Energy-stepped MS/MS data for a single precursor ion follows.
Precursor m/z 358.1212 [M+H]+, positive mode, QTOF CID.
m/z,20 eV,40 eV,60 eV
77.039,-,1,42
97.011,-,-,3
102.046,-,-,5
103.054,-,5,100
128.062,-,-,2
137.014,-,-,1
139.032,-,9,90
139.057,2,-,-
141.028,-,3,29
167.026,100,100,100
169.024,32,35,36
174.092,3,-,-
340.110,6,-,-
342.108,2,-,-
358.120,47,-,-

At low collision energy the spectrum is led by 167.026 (C9H8ClO+); at high energy, 103.054 (C8H7+) takes over.
Formula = C20H20ClNO3
Smiles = c1(C)cc(C(=O)N2CC(C(=O)O)C(c3ccccc3)C2)c(Cl)cc1C
Name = rac-(3R,4R)-1-(2-chloro-4,5-dimethylbenzoyl)-4-phenylpyrrolidine-3-carboxylic acid
